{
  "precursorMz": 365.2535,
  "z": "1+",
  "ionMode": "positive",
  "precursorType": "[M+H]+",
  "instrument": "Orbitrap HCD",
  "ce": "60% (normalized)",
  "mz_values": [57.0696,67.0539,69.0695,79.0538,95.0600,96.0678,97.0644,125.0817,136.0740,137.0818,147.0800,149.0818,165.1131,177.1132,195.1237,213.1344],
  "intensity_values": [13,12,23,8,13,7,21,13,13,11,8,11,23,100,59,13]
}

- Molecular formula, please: C19H32N4O3
- Give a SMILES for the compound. CC(C)Cn1c(C2CCCO2)nnc1N1CC(C)OC2(CCOCC2)C1
